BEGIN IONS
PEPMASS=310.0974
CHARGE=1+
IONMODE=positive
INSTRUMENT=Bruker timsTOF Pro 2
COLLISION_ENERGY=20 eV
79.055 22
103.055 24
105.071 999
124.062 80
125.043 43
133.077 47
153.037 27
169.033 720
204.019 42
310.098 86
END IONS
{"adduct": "[M+H]+", "neutral_mass": "309.0896", "formula": "C12H15N5O3S", "fragments": "169.033 C8H9O2S+; 125.043 C7H9S+; 124.062 C4H6N5+; 105.071 C8H9+", "smiles": "CNC(=O)c1nn[nH]c1NS(=O)(=O)c1ccc(C)cc1C", "name": "5-(2,4-dimethylbenzenesulfonamido)-N-methyl-1H-1,2,3-triazole-4-carboxamide"}
